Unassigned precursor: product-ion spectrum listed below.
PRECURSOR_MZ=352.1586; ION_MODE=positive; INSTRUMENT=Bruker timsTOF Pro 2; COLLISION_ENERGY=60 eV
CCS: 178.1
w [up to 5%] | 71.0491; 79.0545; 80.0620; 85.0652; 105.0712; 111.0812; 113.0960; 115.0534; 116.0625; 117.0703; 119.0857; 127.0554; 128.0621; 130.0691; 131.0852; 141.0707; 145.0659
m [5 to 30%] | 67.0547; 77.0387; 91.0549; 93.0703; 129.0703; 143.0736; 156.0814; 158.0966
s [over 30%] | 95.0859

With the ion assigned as [M+H]+, the free molecule has mass 352.1586 - 1.0073 = 351.1513.
Of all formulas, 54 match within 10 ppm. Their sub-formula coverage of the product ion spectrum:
C16H19F2N5O2 +1.8 ppm, 99%
C18H25NO4S +2.5 ppm, 100%
C16H22FN5OS -4.5 ppm, 100%
C19H18FN5O +5.1 ppm, 99%
Coverage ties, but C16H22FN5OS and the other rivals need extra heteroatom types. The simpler C18H25NO4S is right (+2.5 ppm; RDBE 7).
Peak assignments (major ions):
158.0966 C11H12N+, loss of C7H14O4S
143.0736 C10H9N+, loss of C8H17O4S
129.0703 C10H9+, loss of C8H17NO4S
95.0859 C7H11+, loss of C11H15NO4S
93.0703 C7H9+, loss of C11H17NO4S
91.0549 C7H7+, loss of C11H19NO4S; benzyl/tropylium
77.0387 C6H5+, loss of C12H21NO4S; phenyl
The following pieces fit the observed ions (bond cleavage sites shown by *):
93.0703 *Cc1ccccc1*
91.0549 *Cc1ccccc1*
77.0387 *c1ccccc1*
Annotation: O=S(=O)(CCC1CCCCO1)N1CCC2(C1)OCc1ccccc12, C18H25NO4S
